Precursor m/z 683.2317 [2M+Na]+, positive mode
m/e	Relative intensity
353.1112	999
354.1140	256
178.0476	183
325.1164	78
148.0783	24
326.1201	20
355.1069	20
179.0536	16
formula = C17H18N2O5
smiles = c1(C(=O)N2CCOc3ccccc3C2C(=O)O)cc(C(C)C)no1
instrument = Bruker timsTOF Pro 2
collision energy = stepped 20/40/60 eV
ccs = 251.7
